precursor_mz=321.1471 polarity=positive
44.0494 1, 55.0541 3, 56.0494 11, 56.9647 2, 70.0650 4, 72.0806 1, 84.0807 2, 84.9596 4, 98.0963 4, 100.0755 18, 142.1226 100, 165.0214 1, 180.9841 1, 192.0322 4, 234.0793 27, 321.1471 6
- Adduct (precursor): [M+H]+
- State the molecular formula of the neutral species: C16H21ClN4O
- Determine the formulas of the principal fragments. 234.0793 C12H13ClN3+; 142.1226 C8H16NO+; 100.0755 C5H10NO+; 70.0650 C4H8N+; 56.0494 C3H6N+
- Which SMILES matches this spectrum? Clc1ccc2c(NCCCCN3CCOCC3)ncnc2c1
- Instrument: Orbitrap ID-X, MSn scans merged into one pseudo-MS2
- Energy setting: NCE 20/30/40/60 merged
